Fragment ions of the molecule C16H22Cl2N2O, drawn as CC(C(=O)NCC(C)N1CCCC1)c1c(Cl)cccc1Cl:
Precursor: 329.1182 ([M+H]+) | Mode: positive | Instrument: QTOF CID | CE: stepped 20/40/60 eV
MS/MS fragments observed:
101.0389; 170 / 102.0467; 298 / 112.1123; 66 / 137.0157; 405 / 172.9924; 999 / 258.0452; 558 / 329.1184; 613
CCS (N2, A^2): 174.2
